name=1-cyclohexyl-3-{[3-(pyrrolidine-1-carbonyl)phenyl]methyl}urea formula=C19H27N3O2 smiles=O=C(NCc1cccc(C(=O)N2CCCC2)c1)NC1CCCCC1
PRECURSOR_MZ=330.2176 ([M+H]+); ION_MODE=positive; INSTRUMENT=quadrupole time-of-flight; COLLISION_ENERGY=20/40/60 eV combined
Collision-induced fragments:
231.1131  100 | 330.2177  73 | 248.1395  65 | 160.0400  58 | 119.0498  43 | 100.1127  39 | 91.0548  35 | 259.1441  33 | 89.0390  21 | 83.0857  15
Ion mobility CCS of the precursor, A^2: 185.8
